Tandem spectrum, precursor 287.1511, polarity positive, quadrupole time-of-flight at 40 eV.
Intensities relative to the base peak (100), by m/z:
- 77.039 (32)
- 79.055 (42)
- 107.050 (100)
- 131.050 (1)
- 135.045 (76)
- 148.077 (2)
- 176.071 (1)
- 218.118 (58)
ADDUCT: [M+H]+
FORMULA: C15H18N4O2
SMILES: O=C(c1ccoc1C1CC1)N1CCCC1Cn1cncn1
